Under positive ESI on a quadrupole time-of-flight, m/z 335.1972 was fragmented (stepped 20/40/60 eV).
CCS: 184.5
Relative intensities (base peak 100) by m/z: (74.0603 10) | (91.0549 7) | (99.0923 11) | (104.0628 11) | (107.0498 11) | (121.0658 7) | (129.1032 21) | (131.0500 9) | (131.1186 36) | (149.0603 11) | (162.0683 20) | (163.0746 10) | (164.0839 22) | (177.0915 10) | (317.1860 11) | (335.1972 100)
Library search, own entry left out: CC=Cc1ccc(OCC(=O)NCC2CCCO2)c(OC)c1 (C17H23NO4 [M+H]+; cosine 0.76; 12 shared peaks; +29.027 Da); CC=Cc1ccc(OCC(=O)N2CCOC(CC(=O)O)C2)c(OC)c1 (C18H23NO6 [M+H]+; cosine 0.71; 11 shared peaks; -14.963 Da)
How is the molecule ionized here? [M+H]+
Formula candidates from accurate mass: C18H26N2O4 (+2.0 ppm), C16H23FN6O (-5.4 ppm), C8H25ClF2N10 (-6.3 ppm); 27 CHNOPSFCl formulas within 10 ppm
State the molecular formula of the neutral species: C18H26N2O4
Key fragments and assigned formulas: 164.0839 C10H12O2+; 131.1186 C6H15N2O+; 129.1032 C6H13N2O+
functional_groups: amide, alcohol, methoxy, tertiary amine, benzene ring, piperazine
Identify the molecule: 1-[4-(2-hydroxyethyl)piperazin-1-yl]-2-[2-methoxy-4-(prop-1-en-1-yl)phenoxy]ethan-1-one
Deduced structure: CC=Cc1ccc(OCC(=O)N2CCN(CCO)CC2)c(OC)c1
